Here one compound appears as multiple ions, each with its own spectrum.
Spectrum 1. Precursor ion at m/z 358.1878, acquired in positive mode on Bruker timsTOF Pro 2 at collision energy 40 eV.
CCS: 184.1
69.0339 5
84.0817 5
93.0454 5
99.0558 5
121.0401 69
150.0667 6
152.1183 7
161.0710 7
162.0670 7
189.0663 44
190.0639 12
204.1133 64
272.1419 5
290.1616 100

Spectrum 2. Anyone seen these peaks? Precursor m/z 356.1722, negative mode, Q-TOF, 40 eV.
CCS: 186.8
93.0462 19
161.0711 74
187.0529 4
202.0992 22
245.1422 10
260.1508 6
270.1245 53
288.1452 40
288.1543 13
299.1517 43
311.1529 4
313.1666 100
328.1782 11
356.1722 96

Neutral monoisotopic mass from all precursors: 357.1805 from 358.1878 as [M+H]+, 357.1795 from 356.1722 as [M-H]-.
FORMULA	C18H23N5O3
FRAGMENTS	from the [M-H]- precursor, 313.1666 C17H21N4O2-; 299.1517 C16H19N4O2-; 288.1452 C14H18N5O2-; 270.1245 C15H16N3O2-; 161.0711 C9H9N2O-
SMILES	O=C(Nc1cc(C(=O)N2CCCC(N3CCNC3=O)C2)ccn1)C1CC1
